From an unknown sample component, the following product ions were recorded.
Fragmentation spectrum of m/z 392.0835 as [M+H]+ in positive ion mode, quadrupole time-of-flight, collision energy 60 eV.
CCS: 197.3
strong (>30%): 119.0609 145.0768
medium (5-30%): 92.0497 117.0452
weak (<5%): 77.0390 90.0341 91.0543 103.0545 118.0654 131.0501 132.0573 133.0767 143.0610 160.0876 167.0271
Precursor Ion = C18H19ClN3O3S+
Formula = C18H18ClN3O3S
Rdbe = 11
Groups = sulfonamide, benzene ring, pyridine, imidazole, aryl chloride
Smiles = CC1Cc2cc(S(=O)(=O)NCc3cn4c(C)cccc4n3)cc(Cl)c2O1
